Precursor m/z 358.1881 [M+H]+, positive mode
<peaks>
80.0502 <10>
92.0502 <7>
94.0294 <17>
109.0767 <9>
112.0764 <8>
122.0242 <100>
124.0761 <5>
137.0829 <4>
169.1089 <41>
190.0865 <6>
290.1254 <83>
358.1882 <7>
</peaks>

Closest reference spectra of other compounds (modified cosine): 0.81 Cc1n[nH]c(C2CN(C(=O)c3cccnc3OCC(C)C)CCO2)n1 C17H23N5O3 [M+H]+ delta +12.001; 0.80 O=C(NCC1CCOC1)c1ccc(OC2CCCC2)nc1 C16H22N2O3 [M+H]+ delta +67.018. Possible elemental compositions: C18H23N5O3 (+2.1 ppm), C10H27N7O5S (+3.9 ppm), C12H25F2N5O5 (-4.3 ppm); 43 CHNOPSFCl formulas within 10 ppm. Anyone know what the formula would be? C18H23N5O3. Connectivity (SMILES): COC1CN(C(=O)c2ccc(OC3CCCC3)nc2)CC1c1c[nH]nn1. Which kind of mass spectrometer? Bruker timsTOF Pro 2. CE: stepped 20/40/60 eV. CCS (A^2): 194.0.
